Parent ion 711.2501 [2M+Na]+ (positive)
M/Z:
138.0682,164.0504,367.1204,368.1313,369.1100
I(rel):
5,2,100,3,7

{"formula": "C17H20N4O2S", "groups": "amide, urea, benzene ring, thiazole", "smiles": "Cc1nc(-c2ccccc2)sc1CNC(=O)NCC(=O)NC1CC1", "instrument": "Bruker timsTOF Pro 2", "collision_energy": "60 eV", "ccs": "248.9"}
